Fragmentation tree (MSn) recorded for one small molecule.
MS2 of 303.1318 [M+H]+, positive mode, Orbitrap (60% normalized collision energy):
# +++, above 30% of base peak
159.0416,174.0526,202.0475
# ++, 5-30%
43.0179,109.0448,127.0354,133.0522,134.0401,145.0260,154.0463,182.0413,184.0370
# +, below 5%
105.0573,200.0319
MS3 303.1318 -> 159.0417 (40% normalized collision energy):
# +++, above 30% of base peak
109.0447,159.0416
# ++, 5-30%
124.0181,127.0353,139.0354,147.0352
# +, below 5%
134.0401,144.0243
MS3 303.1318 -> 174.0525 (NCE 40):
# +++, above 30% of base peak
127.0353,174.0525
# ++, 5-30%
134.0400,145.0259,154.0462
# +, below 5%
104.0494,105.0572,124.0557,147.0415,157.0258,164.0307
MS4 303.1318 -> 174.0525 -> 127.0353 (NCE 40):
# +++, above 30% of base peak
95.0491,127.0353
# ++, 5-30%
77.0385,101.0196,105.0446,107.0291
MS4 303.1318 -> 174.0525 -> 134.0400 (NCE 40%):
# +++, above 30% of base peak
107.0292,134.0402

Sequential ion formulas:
C14H18F3N2O2+ -(C6H12N2O2)-> C8H6F3+
C14H18F3N2O2+ -(C6H11NO2)-> C8H7F3N+ -(CH2FN)-> C7H5F2+
C14H18F3N2O2+ -(C6H11NO2)-> C8H7F3N+ -(F2H2)-> C8H5FN+
{"formula": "C14H17F3N2O2", "smiles": "CNc1ccc(C(F)(F)F)cc1C(=O)NC1(C)CCOC1"}
